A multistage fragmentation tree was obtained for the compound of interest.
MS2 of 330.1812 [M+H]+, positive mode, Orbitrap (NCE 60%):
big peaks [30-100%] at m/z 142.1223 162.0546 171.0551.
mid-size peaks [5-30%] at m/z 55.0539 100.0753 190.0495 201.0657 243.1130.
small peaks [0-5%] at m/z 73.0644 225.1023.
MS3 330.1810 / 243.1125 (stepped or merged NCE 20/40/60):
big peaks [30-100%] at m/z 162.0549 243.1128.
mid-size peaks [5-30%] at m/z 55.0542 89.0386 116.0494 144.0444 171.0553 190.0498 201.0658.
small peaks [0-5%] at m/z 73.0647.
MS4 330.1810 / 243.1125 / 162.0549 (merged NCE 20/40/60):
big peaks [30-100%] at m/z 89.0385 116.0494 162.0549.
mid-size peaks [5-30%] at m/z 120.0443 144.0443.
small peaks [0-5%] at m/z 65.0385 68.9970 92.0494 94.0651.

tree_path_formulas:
C18H24N3O3+, minus C4H9NO gives C14H15N2O2+
Question: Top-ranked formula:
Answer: C18H23N3O3
Question: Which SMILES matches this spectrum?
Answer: c1ccc2[nH]c(C(=O)NCCCCN3CCOCC3)cc(=O)c2c1
